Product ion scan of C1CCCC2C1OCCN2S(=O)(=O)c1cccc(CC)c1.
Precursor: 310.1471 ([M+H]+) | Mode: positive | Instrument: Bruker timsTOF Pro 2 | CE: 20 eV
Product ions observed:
s over 30%: m/z 212.075
m 5 to 30%: m/z 81.070,105.071,141.116,169.033,214.072,230.085,310.148
w up to 5%: m/z 140.108
Ion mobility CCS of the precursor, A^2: 168.4
